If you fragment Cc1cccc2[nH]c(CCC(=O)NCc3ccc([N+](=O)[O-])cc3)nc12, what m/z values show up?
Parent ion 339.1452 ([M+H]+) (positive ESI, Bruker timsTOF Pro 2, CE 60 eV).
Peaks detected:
Masse 77.040 Int. 3 C6H5+, Masse 78.047 Int. 6 C6H6+, Masse 79.055 Int. 3 C6H7+, Masse 91.055 Int. 5 C7H7+, Masse 106.065 Int. 9 C7H8N+, Masse 117.058 Int. 3 C8H7N+, Masse 118.066 Int. 14 C8H8N+, Masse 143.061 Int. 2 C9H7N2+, Masse 144.068 Int. 4 C9H8N2+, Masse 145.077 Int. 100 C9H9N2+, Masse 157.076 Int. 4 C10H9N2+, Masse 158.084 Int. 3 C10H10N2+, Masse 159.092 Int. 21 C10H11N2+, Masse 187.087 Int. 5 C11H11N2O+
